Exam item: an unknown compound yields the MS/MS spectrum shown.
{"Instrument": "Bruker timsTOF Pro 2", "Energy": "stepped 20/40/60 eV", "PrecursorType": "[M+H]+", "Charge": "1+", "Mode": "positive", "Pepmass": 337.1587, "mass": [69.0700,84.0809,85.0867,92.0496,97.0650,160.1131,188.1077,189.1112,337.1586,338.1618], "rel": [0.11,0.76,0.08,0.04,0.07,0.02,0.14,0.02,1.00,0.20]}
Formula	C17H24N2O3S
Smiles	O=C(Nc1cccc(S(=O)(=O)N2CCCCC2)c1)C1CCCC1
